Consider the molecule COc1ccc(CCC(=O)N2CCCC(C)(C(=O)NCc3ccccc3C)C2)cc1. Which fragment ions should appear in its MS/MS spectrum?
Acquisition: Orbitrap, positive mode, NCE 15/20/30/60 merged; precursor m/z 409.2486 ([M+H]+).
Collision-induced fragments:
(70.065 3) "C4H8N+"
(98.096 64) "C6H12N+"
(105.070 46) "C8H9+"
(121.064 12) "C8H9O+"
(126.091 4) "C7H12NO+"
(143.118 3) "C7H15N2O+"
(247.180 6) "C15H23N2O+"
(260.164 5) "C16H22NO2+"
(288.159 2) "C17H22NO3+"
(299.176 2) "C18H23N2O2+"
(364.227 4)
(409.248 100) "C25H33N2O3+"
